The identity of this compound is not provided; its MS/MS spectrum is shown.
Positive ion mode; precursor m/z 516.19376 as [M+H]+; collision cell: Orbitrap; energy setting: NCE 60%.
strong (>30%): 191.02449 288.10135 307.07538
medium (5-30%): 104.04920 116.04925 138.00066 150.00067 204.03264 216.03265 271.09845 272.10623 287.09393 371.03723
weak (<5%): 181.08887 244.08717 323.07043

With [M+H]+ as the ion type, we get M = 516.19376 - 1.0073 = 515.1865.
Mass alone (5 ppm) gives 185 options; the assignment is C24H30ClN7O2S, error -1.0 ppm, RDBE 13.
Major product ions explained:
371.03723 C17H12ClN4O2S+, loss of C7H19N3
288.10135 C14H15ClN5+, loss of C10H16N2O2S
216.03265 C11H7ClN3+, loss of C13H24N4O2S
204.03264 C10H7ClN3+, loss of C14H24N4O2S
150.00067 C7H4NOS+, loss of C17H27ClN6O
138.00066 C6H4NOS+, loss of C18H27ClN6O
116.04925 C8H6N+, loss of C16H25ClN6O2S
104.04920 C7H6N+, loss of C17H25ClN6O2S
Substructures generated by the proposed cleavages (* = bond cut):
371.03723 *Cc1ccc(Nc2ncc(Cl)c(Nc3ccccc3S(*)(=O)=O)n2)cc1
216.03265 *Cc1ccc(Nc2ncc(Cl)c(*)n2)cc1
104.04920 *Cc1ccc(N*)cc1
Which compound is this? Dubermatinib, C24H30ClN7O2S, SMILES CN1CCN(Cc2ccc(Nc3ncc(Cl)c(Nc4ccccc4S(=O)(=O)N(C)C)n3)cc2)CC1.
